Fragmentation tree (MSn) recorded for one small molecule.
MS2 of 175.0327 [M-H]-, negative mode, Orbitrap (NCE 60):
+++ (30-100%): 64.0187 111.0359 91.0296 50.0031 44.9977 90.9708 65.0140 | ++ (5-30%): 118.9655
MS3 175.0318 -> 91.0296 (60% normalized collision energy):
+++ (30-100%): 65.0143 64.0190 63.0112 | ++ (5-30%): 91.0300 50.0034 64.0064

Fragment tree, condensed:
C6H5F2N2O2- -(CH2F2O2)-> C5H3N2-
formula: C6H6F2N2O2
smiles: c1cn(CC(=O)O)nc1C(F)F
